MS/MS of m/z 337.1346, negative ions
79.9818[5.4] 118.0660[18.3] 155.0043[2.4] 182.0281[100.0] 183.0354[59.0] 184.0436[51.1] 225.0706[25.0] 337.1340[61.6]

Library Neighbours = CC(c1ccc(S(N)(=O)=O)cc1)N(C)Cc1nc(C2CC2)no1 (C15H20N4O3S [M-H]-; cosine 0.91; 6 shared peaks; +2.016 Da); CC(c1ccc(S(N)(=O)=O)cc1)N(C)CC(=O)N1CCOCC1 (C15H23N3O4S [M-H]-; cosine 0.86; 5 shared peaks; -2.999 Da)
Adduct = [M-H]-
Neutral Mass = 338.1413
Formula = C15H22N4O3S
Fragments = 225.0706 C10H13N2O2S-; 184.0436 C8H10NO2S-; 182.0281 C8H8NO2S-; 79.9818 H2NO2S-
Smiles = CCCc1noc(CN(C)C(C)c2cccc(S(N)(=O)=O)c2)n1
Name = 3-(1-{methyl[(3-propyl-1,2,4-oxadiazol-5-yl)methyl]amino}ethyl)benzene-1-sulfonamide
Instrument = Bruker timsTOF Pro 2
Collision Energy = 20/40/60 eV combined
Ccs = 188.2
